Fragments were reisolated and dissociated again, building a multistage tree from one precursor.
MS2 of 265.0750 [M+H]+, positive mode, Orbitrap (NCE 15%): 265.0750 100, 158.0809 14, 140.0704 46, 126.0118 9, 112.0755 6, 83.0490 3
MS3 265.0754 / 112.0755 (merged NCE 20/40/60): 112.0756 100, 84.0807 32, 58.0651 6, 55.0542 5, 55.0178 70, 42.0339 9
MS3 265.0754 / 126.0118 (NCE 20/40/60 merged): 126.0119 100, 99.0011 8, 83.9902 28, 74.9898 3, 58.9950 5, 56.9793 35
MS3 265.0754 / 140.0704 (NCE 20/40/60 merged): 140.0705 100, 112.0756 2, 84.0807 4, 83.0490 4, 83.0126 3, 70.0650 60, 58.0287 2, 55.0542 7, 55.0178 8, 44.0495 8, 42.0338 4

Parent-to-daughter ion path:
C11H13N4O2S+, minus C5H3N3OS gives C6H10NO+
C11H13N4O2S+, minus C7H9NO2 gives C4H4N3S+
{"formula": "C11H12N4O2S", "smiles": "CN1CCCC(c2nc(-c3ccsn3)no2)C1=O"}
